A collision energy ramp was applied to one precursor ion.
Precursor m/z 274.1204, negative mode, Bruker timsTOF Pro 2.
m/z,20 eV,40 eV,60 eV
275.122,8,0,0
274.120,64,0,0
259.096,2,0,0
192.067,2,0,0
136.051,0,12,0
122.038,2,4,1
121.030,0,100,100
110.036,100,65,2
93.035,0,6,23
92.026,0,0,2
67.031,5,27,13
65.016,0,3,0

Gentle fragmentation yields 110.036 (C4H4N3O-) as the main ion, while stronger fragmentation makes 121.030 (C7H5O2-) the main ion.
Question: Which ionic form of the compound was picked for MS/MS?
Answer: [M-H]-
Question: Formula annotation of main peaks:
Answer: 136.051 C6H6N3O-, 121.030 C7H5O2-, 110.036 C4H4N3O-, 93.035 C6H5O-, 67.031 C3H3N2-
Question: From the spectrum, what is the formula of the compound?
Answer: C14H17N3O3
Question: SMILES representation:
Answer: COc1cc(CCNC(=O)c2cc[nH]n2)ccc1OC
